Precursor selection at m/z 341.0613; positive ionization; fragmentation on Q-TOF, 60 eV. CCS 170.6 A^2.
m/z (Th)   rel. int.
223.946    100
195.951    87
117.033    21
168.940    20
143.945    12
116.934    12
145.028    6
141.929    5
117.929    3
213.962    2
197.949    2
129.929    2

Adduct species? [M+H]+
MolecularFormula: C13H17BrN4O2
Which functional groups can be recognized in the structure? amide; alcohol; pyrazole; pyrimidine; aryl bromide
Write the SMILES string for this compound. n12cc(Br)cnc1c(C(=O)NCC(O)C(C)(C)C)cn2
